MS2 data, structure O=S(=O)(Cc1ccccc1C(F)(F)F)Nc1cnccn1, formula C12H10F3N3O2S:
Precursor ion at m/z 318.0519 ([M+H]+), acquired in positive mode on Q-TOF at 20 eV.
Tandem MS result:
ABUNDANT (above 30% of base peak):
254.0904 / 318.0521 / 159.0425 / 214.0780
LESS ABUNDANT (5-30%):
234.0838 / 142.0078
LOW ABUNDANCE (below 5%):
227.0805 / 83.0605 / 207.0729
Collision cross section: 162.4
